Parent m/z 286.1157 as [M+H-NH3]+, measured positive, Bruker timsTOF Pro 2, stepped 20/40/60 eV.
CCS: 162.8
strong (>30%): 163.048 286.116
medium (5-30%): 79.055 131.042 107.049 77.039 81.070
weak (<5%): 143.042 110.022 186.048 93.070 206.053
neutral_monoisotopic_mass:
302.1354
Exercise: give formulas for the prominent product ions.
186.048 C7H6F2N3O+; 163.048 C6H6F3N2+; 131.042 C5H5F2N2+; 107.049 C7H7O+; 81.070 C6H9+; 79.055 C6H7+; 77.039 C6H5+
Which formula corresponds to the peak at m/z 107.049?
C7H7O+
Which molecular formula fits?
C13H17F3N4O
Note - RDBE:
6
Which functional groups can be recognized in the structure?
amide, primary amine, pyrazole, trifluoromethyl
SMILES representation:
Cn1nc(C(F)(F)F)cc1CNC(=O)C1CC(N)C2CC12
